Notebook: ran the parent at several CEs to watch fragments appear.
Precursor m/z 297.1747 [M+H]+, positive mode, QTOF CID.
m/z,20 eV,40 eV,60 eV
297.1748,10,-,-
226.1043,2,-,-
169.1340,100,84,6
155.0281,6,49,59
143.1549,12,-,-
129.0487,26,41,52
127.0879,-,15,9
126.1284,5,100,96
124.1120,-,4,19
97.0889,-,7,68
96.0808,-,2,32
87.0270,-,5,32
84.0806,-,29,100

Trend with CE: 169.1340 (C9H17N2O+) dominant early, 84.0806 (C5H10N+) dominant late.
Identify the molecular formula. C14H24N4OS
Structure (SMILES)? c1(C)sc(NC(=O)NC(CC)CN2CCCC2)nc1C
